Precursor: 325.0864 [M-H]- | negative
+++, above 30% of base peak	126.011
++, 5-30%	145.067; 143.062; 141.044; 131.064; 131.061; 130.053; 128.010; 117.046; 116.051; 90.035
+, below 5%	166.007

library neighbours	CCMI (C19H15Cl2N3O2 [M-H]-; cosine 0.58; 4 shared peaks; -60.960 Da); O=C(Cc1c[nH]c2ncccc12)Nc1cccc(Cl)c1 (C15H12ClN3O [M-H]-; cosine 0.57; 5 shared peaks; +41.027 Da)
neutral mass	326.0934
formula	C17H15ClN4O
groups	amide; aniline nitrogen; benzene ring; pyrazole; aryl chloride
smiles	O=C(CNc1ccccc1-n1cccn1)Nc1cccc(Cl)c1
instrument	Bruker timsTOF Pro 2
collision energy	60 eV
ccs	177.4
